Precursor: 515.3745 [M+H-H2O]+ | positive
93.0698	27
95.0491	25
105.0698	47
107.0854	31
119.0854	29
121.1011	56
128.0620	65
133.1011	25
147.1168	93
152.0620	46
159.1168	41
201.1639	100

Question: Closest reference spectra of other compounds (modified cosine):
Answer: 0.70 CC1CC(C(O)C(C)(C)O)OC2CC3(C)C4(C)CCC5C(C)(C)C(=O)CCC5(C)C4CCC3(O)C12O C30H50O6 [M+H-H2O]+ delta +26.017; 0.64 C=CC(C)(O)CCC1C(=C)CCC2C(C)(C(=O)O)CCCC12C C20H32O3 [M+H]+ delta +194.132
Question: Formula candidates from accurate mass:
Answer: C26H53F4N2O2P (-0.5 ppm), C32H52O6 (+2.6 ppm), C26H53N4O5P (+4.6 ppm); 36 CHNOPSFCl formulas within 5 ppm
Question: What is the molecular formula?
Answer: C32H52O6
Question: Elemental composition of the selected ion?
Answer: C32H51O5+
Question: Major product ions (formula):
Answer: 201.1639 C15H21+, 147.1168 C11H15+, 121.1011 C9H13+
Question: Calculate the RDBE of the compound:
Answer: 7
Question: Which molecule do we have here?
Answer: alisol A 24-acetate
Question: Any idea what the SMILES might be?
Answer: CC(=O)OC(C(O)CC(C)C1=C2CC(O)C3C4(C)CCC(=O)C(C)(C)C4CCC3(C)C2(C)CC1)C(C)(C)O
Question: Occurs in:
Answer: Phellodendron amurense, Alisma plantago-aquatica
Question: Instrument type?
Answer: Orbitrap ID-X, MSn scans merged into one pseudo-MS2
Question: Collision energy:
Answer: stepped or merged NCE 20/30/40/60
